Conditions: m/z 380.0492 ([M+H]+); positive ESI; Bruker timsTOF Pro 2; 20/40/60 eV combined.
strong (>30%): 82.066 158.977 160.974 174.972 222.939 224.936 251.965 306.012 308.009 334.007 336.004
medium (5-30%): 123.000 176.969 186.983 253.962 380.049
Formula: C15H19Cl2NO4S
Smiles: CCOC(=O)C1CCN(S(=O)(=O)c2cc(C)c(Cl)cc2Cl)CC1
